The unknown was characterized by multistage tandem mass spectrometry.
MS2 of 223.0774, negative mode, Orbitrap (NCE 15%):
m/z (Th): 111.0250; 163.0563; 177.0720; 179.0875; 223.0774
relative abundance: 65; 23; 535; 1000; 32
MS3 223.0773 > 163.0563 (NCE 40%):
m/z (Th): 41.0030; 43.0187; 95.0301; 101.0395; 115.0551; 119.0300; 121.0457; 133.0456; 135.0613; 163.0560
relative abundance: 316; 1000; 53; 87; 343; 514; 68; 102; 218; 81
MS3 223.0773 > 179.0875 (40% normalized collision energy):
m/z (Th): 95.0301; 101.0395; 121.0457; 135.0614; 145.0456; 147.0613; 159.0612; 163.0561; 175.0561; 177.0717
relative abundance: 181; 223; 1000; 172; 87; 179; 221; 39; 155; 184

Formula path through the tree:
C12H12FO3- -(C2H4O2)-> C10H8FO-
C12H12FO3- -(CO2)-> C11H12FO-
- Give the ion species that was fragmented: [M-H]-
- Give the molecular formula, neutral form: C12H13FO3
- Candidate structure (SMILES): O=C(O)C1(c2cccc(F)c2)CCOCC1
